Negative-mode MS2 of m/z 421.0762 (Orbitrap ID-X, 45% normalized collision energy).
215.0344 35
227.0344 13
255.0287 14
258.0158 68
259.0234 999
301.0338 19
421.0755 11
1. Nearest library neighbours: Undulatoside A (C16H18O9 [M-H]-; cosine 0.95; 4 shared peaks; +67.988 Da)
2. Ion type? [M-H]-
3. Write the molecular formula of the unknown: C19H18O11
4. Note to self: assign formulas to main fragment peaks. 259.0234 C13H7O6-, 258.0158 C13H6O6-, 215.0344 C12H7O4-
5. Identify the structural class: Benzopyrans / 1-benzopyrans
6. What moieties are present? phenol, alcohol, glycoside, benzene ring
7. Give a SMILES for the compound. O=c1c2c(O)cc(OC3OC(CO)C(O)C(O)C3O)cc2oc2c(O)ccc(O)c12
